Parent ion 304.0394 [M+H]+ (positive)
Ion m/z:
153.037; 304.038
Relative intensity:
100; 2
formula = C11H11F2N3OS2
precursor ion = C11H12F2N3OS2+
smiles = CCc1sc(C(=O)Nc2nnc(C(F)F)s2)cc1C
instrument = Bruker timsTOF Pro 2
collision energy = 20 eV
ccs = 241.2
